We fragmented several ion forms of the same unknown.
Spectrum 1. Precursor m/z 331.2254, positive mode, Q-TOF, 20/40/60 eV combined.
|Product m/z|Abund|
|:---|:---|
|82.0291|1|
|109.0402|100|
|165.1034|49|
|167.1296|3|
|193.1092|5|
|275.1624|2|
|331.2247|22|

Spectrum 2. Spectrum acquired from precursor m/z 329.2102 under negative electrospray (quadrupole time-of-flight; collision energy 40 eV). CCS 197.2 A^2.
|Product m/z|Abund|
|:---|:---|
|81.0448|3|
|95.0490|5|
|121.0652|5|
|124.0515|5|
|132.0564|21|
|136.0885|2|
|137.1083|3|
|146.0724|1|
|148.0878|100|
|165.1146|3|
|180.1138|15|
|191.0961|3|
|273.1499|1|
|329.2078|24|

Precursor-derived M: 330.2181 from 331.2254 as [M+H]+, 330.2175 from 329.2102 as [M-H]-.
- Neutral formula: C17H26N6O
- Which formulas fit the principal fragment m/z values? from the [M+H]+ precursor, 193.1092 C9H13N4O+; 165.1034 C9H13N2O+; 109.0402 C5H5N2O+
- Annotated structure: n1(C(C)(C)C)cc(C(=O)N2CCCCC2c2n[nH]c(C)n2)c(C)n1
